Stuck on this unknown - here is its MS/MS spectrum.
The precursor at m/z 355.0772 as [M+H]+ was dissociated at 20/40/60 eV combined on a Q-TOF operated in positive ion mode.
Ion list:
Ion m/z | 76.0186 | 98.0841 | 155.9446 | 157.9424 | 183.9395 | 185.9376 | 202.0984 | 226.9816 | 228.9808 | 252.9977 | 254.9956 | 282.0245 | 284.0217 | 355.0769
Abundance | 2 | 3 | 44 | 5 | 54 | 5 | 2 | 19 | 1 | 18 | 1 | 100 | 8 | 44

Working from [M+H]+: M = 355.0772 - 1.0073 = 354.0699 Da.
The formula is C14H19BrN4O2 (+2.2 ppm, RDBE 7).
Going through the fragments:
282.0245 C11H13BrN3O+, loss of C3H7NO
252.9977 C10H10BrN2O+, loss of C4H10N2O
226.9816 C8H8BrN2O+, loss of C6H12N2O
183.9395 C6H3BrNO+, loss of C8H17N3O
155.9446 C5H3BrN+, loss of C9H17N3O2
98.0841 C5H10N2+, loss of C9H10BrN2O2
Cleavage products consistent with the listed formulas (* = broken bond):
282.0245 *CN1CCN(C(=O)c2cncc(Br)c2)CC1
252.9977 *CCN(CC*)C(=O)c1cncc(Br)c1
183.9395 *C(=O)c1cncc(Br)c1
155.9446 *c1cncc(Br)c1
The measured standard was 2-[4-(5-bromopyridine-3-carbonyl)piperazin-1-yl]-N,N-dimethylacetamide (C14H19BrN4O2), SMILES CN(C)C(=O)CN1CCN(C(=O)c2cncc(Br)c2)CC1.
